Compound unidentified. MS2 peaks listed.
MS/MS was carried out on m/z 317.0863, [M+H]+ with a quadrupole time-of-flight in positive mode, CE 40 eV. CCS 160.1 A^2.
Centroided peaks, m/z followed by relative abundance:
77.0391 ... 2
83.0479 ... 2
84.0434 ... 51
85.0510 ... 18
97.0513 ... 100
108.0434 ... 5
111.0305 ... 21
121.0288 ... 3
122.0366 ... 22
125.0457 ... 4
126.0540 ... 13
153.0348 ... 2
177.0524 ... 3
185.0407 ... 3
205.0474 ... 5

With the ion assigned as [M+H]+, the free molecule has mass 317.0863 - 1.0073 = 316.0790.
Formula: C12H11F3N4O3, +2.2 ppm, RDBE 8 (one of 64 candidates at 10 ppm).
Going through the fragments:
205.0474 C9H8F3O2+, loss of C3H4N4O
185.0407 C9H7F2O2+, loss of C3H5FN4O
177.0524 C8H8F3O+, loss of C4H4N4O2
125.0457 C4H5N4O+, loss of C8H7F3O2
121.0288 C7H5O2+, loss of C5H7F3N4O
111.0305 C3H3N4O+, loss of C9H9F3O2
97.0513 C3H5N4+, loss of C9H7F3O3
85.0510 C2H5N4+, loss of C10H7F3O3
Which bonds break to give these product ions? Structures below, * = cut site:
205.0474 *COc1ccccc1OCC(F)(F)F
177.0524 *c1ccccc1OCC(F)(F)F
125.0457 *CC(=O)Nc1nnc[nH]1
111.0305 *C(=O)Nc1nnc[nH]1
Structure: O=C(COc1ccccc1OCC(F)(F)F)Nc1nnc[nH]1 (C12H11F3N4O3).
Remember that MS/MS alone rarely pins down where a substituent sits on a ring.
